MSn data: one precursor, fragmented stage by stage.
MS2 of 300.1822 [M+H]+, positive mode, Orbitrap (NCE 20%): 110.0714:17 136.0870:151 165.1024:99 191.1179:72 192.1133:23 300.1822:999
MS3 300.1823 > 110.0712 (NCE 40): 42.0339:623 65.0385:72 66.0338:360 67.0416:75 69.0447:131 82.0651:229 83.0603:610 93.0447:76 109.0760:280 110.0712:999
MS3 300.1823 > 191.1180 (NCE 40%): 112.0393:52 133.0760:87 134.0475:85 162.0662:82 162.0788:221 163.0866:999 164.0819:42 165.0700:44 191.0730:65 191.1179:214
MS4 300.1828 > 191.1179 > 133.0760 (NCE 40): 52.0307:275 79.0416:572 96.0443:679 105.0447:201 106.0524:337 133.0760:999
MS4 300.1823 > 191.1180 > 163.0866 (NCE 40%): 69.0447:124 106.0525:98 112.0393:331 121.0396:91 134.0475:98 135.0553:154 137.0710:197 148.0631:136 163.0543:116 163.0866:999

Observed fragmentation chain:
C16H22N5O+ -(C11H14N2O)-> C5H8N3+
C16H22N5O+ -(C5H7N3)-> C11H15N2O+ -(C3H6O)-> C8H9N2+
C16H22N5O+ -(C5H7N3)-> C11H15N2O+ -(C2H4)-> C9H11N2O+
Give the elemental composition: C16H21N5O. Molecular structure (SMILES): CCOc1cccnc1N1CCN(c2cc(C)ncn2)CC1.
